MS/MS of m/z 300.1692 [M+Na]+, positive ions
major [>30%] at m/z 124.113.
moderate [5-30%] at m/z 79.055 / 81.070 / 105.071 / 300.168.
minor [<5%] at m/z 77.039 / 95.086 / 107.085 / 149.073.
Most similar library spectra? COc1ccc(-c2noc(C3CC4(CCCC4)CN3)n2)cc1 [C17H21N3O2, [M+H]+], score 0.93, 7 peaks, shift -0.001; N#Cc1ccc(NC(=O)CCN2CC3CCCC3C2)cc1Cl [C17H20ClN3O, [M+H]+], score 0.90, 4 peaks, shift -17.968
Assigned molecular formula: C15H23N3O2
Best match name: 2,6-dimethyl-N-{[(2R,3R)-2-(propan-2-yl)oxolan-3-yl]methyl}pyrimidine-4-carboxamide
Enter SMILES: c1c(C)nc(C)nc1C(=O)NCC1CCOC1C(C)C
Instrument: Bruker timsTOF Pro 2
Collision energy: stepped 20/40/60 eV
CCS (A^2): 179.0
